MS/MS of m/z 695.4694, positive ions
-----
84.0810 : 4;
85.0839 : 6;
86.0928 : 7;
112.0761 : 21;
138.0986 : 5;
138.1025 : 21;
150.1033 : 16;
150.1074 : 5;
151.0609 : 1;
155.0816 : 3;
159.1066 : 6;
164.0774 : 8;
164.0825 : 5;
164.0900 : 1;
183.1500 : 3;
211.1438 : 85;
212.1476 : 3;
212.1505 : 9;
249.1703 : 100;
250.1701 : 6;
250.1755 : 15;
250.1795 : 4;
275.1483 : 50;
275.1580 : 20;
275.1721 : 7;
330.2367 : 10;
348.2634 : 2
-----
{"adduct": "[2M+H]+", "neutral_mass": "347.2321", "formula": "C18H29N5O2", "precursor_ion": "C36H59N10O4+", "groups": "amide; urea; piperidine; pyrazole", "smiles": "Cc1c(C2CC2)n[nH]c1NC(=O)C1CCCN(C(=O)NCC(C)C)C1", "instrument": "Bruker timsTOF Pro 2", "collision_energy": "60 eV", "ccs": "272.9"}
